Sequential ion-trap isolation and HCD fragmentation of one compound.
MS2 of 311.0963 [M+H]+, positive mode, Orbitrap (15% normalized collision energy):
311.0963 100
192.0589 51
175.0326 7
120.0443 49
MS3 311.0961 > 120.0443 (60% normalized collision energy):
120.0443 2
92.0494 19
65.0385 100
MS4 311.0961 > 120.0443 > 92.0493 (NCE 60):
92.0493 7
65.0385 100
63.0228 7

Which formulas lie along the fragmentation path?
C16H15N4OS+ -(C9H9N3S)-> C7H6NO+ -(CO)-> C6H6N+
formula: C16H14N4OS
smiles: O=C(Cc1cccnc1)NCc1nccnc1-c1ccsc1
